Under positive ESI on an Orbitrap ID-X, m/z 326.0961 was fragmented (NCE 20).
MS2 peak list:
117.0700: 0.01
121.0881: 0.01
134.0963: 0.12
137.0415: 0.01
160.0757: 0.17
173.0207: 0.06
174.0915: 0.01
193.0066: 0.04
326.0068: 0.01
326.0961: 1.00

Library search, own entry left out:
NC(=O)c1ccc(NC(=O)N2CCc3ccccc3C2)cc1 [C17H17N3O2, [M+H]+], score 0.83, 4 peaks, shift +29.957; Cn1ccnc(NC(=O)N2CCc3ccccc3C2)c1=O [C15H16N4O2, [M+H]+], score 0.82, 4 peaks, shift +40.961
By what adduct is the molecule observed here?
[M+H]+
Possible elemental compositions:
C17H12F5N (-0.5 ppm), C17H15N3O2S (+1.0 ppm), C9H16F5N3O2S (+1.5 ppm), C16H17ClFNO3 (+2.2 ppm); 33 CHNOPSFCl formulas within 5 ppm
Formula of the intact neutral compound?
C17H15N3O2S
Structure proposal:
O=C(Cc1nnc(-c2ccsc2)o1)N1CCc2ccccc2C1
Name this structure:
1-(1,2,3,4-TETRAHYDROISOQUINOLIN-2-YL)-2-[5-(THIOPHEN-3-YL)-1,3,4-OXADIAZOL-2-YL]ETHAN-1-ONE
